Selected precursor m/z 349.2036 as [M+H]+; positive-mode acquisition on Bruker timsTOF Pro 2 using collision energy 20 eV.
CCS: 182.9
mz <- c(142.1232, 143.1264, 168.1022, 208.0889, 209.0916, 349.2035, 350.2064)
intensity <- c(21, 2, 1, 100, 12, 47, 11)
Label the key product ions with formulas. 208.0889 C10H11FN3O+; 142.1232 C8H16NO+
Neutral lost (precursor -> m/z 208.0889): C8H15NO
Predicted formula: C18H25FN4O2
Can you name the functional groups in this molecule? urea; pyridine; morpholine; pyrrolidine; aryl fluoride
Give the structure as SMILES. O=C(NC1CCN(c2ncccc2F)C1)N1CCOC2(CCCC2)C1
Proper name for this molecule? N-[1-(3-fluoropyridin-2-yl)pyrrolidin-3-yl]-6-oxa-9-azaspiro[4.5]decane-9-carboxamide
